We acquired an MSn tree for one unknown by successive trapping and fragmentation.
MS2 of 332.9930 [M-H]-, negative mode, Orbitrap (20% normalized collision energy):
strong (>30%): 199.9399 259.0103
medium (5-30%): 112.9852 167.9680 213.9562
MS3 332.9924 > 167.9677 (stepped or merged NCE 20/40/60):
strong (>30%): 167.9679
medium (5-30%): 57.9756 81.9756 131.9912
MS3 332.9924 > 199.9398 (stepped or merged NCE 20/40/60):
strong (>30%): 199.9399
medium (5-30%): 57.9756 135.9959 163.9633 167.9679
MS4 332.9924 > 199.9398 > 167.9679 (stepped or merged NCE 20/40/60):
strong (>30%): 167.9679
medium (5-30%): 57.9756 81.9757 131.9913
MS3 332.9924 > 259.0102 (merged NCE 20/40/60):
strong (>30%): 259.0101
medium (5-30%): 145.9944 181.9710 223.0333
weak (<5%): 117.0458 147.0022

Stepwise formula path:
C15H10ClN2OS2- -(C8H7NOS)-> C7H3ClNS-
C15H10ClN2OS2- -(C8H7NO)-> C7H3ClNS2- -(S)-> C7H3ClNS-
Molecular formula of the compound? C15H11ClN2OS2. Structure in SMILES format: O=C(CSc1nc2cc(Cl)ccc2s1)Nc1ccccc1.
